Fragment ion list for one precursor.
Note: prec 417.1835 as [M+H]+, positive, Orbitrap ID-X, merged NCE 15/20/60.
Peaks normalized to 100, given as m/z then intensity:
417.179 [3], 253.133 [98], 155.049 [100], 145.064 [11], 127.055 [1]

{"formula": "C23H21FN6O", "groups": "amide; tertiary amine; benzene ring; piperazine; aryl fluoride", "smiles": "O=C(c1cccc2ccccc12)N1CCN(Cc2nnnn2-c2cccc(F)c2)CC1"}
